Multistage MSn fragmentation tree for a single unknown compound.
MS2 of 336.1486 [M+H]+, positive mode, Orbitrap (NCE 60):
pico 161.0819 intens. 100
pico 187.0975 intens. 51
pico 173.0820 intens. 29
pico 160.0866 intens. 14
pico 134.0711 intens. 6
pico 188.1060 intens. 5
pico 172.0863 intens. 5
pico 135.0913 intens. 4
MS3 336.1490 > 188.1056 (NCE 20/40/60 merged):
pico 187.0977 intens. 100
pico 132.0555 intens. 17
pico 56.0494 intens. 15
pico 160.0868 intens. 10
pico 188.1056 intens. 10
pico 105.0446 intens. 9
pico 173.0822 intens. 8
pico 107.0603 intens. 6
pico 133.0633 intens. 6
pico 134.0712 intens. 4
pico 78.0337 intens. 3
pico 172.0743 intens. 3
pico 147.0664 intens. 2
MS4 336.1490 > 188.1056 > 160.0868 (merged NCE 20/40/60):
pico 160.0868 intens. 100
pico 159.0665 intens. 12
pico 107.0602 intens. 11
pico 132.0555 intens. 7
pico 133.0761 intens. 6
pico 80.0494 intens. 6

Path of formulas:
C15H22N5O2S+ -(C5H10NO2S)-> C10H12N4+ -(CH2N)-> C9H10N3+
What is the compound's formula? C15H21N5O2S. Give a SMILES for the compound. Cc1cc2ncnc(N3CC(CN(C)S(=O)(=O)C4CC4)C3)c2[nH]1. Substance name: N-methyl-N-[(1-{6-methyl-5H-pyrrolo[3,2-d]pyrimidin-4-yl}azetidin-3-yl)methyl]cyclopropanesulfonamide.
